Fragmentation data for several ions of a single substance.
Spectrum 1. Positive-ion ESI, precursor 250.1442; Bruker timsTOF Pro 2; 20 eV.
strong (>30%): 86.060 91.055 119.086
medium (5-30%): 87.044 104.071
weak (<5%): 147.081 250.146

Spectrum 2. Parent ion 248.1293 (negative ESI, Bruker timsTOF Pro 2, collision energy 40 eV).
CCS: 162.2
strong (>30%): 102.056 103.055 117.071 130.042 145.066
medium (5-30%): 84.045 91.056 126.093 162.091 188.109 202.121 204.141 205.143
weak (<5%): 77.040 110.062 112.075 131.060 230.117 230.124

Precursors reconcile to 249.1369 from 250.1442 as [M+H]+, 249.1366 from 248.1293 as [M-H]-.
- From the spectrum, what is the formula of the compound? C14H19NO3
- Which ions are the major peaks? from the [M+H]+ precursor, 119.086 C9H11+, 104.071 C4H10NO2+, 91.055 C7H7+, 87.044 C4H7O2+, 86.060 C4H8NO+
- Annotation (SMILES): CC(Cc1ccccc1)C(=O)NCCCC(=O)O
